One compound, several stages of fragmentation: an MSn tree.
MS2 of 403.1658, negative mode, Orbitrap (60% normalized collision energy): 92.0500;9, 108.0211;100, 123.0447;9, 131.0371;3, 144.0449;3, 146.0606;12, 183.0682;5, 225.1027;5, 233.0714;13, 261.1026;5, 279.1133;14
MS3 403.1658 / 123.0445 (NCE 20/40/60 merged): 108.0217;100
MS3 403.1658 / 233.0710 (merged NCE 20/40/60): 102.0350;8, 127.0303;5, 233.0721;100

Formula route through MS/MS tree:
C24H23N2O4-, minus C17H16N2O2 gives C7H7O2-
C24H23N2O4-, minus C9H14O3 gives C15H9N2O-
Q: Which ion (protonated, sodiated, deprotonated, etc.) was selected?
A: [M-H]-
Q: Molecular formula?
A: C24H24N2O4
Q: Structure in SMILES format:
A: COc1ccc(OC(C)C(=O)Nc2ccccc2C(=O)NCc2ccccc2)cc1
Q: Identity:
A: N-benzyl-2-{[2-(4-methoxyphenoxy)propanoyl]amino}benzamide
